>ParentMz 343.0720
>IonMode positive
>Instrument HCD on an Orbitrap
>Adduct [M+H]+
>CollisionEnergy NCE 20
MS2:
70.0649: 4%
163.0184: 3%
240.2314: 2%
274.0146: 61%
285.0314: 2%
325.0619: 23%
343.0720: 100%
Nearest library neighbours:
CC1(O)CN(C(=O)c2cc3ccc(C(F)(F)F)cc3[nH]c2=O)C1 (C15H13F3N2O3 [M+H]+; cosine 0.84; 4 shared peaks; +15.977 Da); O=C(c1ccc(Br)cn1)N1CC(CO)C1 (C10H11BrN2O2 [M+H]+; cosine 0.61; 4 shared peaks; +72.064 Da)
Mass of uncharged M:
342.0650
What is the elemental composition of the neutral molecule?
C15H13F3N2O2S
Identify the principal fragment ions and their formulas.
325.0619 C15H12F3N2OS+; 70.0649 C4H8N+
Structure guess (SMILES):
CC1(O)CN(C(=O)c2nc(-c3cccc(C(F)(F)F)c3)cs2)C1
